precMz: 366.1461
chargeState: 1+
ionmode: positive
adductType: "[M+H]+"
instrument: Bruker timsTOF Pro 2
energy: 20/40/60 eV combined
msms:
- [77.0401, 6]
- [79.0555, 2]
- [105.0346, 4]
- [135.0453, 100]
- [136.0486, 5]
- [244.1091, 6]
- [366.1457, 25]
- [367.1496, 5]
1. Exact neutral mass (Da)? 365.1376
2. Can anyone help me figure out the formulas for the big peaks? 244.1091 C13H14N3O2+, 135.0453 C8H7O2+, 105.0346 C7H5O+, 77.0401 C6H5+
3. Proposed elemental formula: C20H19N3O4
4. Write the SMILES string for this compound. CCOc1ccccc1-n1ccnc(NCc2ccc3c(c2)OCO3)c1=O
5. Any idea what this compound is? 3-{[(1,3-dioxaindan-5-yl)methyl]amino}-1-(2-ethoxyphenyl)-1,2-dihydropyrazin-2-one
